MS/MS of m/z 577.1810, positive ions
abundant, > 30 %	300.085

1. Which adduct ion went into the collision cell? [2M+Na]+
2. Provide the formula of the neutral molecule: C14H15NO5
3. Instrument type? Bruker timsTOF Pro 2
4. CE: 40 eV
5. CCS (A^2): 223.0
